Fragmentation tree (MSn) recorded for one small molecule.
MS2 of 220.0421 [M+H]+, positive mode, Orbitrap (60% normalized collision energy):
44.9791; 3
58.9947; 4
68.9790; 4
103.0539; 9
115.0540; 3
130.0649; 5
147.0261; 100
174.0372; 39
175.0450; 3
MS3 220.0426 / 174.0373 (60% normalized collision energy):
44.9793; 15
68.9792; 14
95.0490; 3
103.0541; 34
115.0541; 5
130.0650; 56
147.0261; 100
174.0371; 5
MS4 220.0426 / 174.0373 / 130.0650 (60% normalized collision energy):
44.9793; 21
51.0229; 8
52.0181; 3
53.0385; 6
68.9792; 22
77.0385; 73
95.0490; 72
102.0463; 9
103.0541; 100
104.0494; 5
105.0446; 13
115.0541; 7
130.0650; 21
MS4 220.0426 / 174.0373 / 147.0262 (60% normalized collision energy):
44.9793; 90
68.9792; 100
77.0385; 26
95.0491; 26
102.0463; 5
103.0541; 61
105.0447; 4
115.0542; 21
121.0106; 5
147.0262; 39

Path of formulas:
C11H10NO2S+, minus CH2O2 gives C10H8NS+, minus CS gives C9H8N+
C11H10NO2S+, minus CH2O2 gives C10H8NS+, minus CHN gives C9H7S+
formula: C11H9NO2S
smiles: O=C(O)Cc1scnc1-c1ccccc1
